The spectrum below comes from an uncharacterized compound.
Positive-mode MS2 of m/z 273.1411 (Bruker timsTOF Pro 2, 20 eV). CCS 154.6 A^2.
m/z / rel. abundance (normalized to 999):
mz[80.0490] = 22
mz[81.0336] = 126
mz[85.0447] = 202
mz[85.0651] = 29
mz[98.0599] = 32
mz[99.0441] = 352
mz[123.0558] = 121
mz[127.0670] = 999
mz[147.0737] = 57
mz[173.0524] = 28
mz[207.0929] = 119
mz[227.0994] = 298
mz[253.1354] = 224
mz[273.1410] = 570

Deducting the [M+H]+ adduct from the precursor gives 273.1411 - 1.0073 = 272.1338 Da.
My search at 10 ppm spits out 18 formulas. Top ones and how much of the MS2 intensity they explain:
C13H18F2N2O2 +0.7 ppm, 95%
C14H22FO2P -1.2 ppm, 92%
C16H17FN2O +4.9 ppm, 84%
Note: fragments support C13H18F2N2O2 best. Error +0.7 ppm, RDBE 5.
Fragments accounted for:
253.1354 C13H18FN2O2+, loss of hydrogen fluoride (FH)
227.0994 C11H13F2N2O+, loss of ethanol (C2H6O)
207.0929 C11H12FN2O+, loss of C2H7FO
147.0737 C6H9F2N2+, loss of C7H10O2
127.0670 C6H8FN2+, loss of C7H11FO2
123.0558 C6H7N2O+, loss of C7H12F2O
85.0447 C5H6F+, loss of C8H13FN2O2
81.0336 C5H5O+, loss of C8H14F2N2O
Structural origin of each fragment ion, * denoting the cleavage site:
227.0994 *C1CC(c2nc(C3CCC(F)(F)C3)no2)C1
123.0558 *c1noc(C2CC(*)C2)n1
81.0336 *COC1CC(*)C1
The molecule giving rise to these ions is CCOC1CC(c2nc(C3CCC(F)(F)C3)no2)C1 (C13H18F2N2O2).
